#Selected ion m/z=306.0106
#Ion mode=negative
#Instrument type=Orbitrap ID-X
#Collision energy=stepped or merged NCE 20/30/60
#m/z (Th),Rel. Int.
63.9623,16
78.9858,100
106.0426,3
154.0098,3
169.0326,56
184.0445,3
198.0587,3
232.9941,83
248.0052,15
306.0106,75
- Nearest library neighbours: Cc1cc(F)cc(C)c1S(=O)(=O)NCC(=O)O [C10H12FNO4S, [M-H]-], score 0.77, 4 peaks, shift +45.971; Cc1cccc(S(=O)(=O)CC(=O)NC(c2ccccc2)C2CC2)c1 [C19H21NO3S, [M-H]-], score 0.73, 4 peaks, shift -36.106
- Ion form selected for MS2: [M-H]-
- Exact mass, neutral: 307.0184
- Determine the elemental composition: C10H13NO6S2
- Formula, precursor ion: C10H12NO6S2-
- What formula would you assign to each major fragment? 232.9941 C8H9O4S2-, 169.0326 C8H9O2S-, 78.9858 CH3O2S-
- Which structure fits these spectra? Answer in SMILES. Cc1ccc(S(C)(=O)=O)cc1S(=O)(=O)NCC(=O)O
